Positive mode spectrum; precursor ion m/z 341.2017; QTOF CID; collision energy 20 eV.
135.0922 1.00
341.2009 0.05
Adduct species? [M+H]+. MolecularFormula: C16H28N4O2S. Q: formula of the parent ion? C16H29N4O2S+. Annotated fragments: 135.0922 C8H11N2+. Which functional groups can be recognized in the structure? tertiary amine; sulfonamide; piperidine; pyrazole. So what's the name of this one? N-({1-[(5-cyclopropyl-1-methyl-1H-pyrazol-4-yl)methyl]piperidin-3-yl}methyl)-N-methylmethanesulfonamide. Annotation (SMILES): CN(CC1CCCN(Cc2cnn(C)c2C2CC2)C1)S(C)(=O)=O.
